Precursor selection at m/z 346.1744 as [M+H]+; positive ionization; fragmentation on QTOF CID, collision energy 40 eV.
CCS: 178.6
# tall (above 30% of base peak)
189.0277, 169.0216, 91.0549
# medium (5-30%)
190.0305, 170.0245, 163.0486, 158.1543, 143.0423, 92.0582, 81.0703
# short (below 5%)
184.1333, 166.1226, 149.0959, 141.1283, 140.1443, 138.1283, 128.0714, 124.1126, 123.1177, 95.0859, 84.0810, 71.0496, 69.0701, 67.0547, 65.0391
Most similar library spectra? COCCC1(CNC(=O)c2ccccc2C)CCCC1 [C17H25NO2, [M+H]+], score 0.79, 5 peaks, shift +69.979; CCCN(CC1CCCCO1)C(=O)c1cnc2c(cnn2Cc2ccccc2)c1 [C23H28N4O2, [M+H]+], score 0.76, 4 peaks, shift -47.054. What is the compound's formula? C16H22F3N3O2. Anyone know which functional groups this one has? alcohol, urea, pyridine, pyrrolidine, trifluoromethyl. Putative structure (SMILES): C(O)C1(CC(C)C)CCCN1C(=O)Nc1ccc(C(F)(F)F)nc1.
